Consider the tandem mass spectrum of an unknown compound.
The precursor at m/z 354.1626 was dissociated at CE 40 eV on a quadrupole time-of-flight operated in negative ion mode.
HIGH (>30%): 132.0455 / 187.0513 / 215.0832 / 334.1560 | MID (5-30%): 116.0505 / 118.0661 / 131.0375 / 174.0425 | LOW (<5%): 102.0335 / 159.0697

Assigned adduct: [M-H]-. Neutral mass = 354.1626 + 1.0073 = 355.1699 Da.
The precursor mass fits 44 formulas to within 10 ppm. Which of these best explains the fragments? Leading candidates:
C20H22FN3O2 +0.8 ppm, 100%
C13H22FN9S -1.2 ppm, 100%
C17H23F2N3O3 -2.5 ppm, 100%
C15H23ClFN7 +3.2 ppm, 100%
C13H19F2N9O +5.1 ppm, 100%
Fragment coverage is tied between C20H22FN3O2 and C13H22FN9S; the assignment is C20H22FN3O2 (+0.8 ppm, RDBE 11).
Going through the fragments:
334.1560 C20H20N3O2-, loss of hydrogen fluoride (FH)
215.0832 C12H11N2O2-, loss of C8H10FN
187.0513 C10H7N2O2-, loss of C10H14FN
132.0455 C8H6NO-, loss of C12H15FN2O
131.0375 C8H5NO-, loss of C12H16FN2O
118.0661 C8H8N-, loss of C12H13FN2O2
116.0505 C8H6N-, loss of C12H15FN2O2
The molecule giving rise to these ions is CC(=O)Nc1cc(C(=O)NCC(C)N2CCc3ccccc32)ccc1F (C20H22FN3O2).
